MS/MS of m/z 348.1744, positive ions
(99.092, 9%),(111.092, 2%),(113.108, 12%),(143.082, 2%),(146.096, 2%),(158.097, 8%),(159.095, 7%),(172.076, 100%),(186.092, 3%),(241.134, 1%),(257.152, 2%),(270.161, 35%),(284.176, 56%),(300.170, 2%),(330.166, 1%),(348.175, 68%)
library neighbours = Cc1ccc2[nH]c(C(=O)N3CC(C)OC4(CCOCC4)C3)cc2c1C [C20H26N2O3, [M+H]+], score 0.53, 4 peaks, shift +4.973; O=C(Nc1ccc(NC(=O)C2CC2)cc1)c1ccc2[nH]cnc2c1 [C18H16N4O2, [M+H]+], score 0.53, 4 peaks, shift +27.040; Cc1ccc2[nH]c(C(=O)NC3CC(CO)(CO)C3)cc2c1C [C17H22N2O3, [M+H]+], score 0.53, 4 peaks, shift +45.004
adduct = [M+H]+
formula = C18H25N3O2S
smiles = CCn1c(C(=O)N2CCN(CCS(C)=O)CC2)cc2ccccc21
name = 1-ethyl-2-[4-(2-methanesulfinylethyl)piperazine-1-carbonyl]-1H-indole
instrument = Bruker timsTOF Pro 2
collision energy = 20 eV
ccs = 189.9
